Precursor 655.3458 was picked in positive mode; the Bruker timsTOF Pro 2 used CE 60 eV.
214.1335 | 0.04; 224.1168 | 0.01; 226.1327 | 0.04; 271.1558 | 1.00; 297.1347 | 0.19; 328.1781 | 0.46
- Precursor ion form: [2M+H]+
- what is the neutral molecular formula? C17H21N5O2
- Predicted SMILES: CNC(=O)NCC(=O)Nc1ccc(-c2ncc3n2CCCC3)cc1
